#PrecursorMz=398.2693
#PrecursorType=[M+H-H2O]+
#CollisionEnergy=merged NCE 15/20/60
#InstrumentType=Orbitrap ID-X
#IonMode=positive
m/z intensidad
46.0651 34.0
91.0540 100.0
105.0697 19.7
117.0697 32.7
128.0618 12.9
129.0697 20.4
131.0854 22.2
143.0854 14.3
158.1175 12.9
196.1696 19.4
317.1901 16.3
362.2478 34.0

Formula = C25H37NO4
Precursor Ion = C25H36NO3+
Neutral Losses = H4O2 (two waters) to 362.2478
Diagnostic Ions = 91.0540 = benzyl/tropylium
Rdbe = 8
Class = Lipids and lipid-like molecules > Fatty Acyls > Eicosanoids
Smiles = C(=O)(CCCC=CCC1C(O)CC(O)C1C=CC(O)CCc1ccccc1)NCC
Name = Bimatoprost
